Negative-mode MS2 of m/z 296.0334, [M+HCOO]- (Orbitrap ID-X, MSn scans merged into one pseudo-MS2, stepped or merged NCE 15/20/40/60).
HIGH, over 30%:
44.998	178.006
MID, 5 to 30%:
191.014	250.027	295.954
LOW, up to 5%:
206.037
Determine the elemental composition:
C12H10ClNO3
What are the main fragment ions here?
250.027 C12H9ClNO3-, 178.006 C9H5ClNO-, 44.998 CHO2-
Does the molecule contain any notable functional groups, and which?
carboxylic acid; benzene ring; pyridine; aryl chloride
Q: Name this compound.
6-chloro-1-ethyl-4-oxo-1,4-dihydroquinoline-3-carboxylic acid
Please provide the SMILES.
Clc1ccc2c(c1)c(=O)c(C(=O)O)cn2CC
